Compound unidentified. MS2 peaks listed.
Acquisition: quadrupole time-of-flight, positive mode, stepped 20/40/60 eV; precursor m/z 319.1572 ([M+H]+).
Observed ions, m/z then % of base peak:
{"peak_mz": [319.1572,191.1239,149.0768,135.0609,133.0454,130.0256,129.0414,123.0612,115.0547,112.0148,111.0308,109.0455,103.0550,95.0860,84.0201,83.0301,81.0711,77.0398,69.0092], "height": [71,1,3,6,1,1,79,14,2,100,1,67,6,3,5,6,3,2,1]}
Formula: C16H19FN4O2
Smiles: C1CCCC(CNC(=O)c2nc(=O)[nH][nH]2)(c2cccc(F)c2)C1
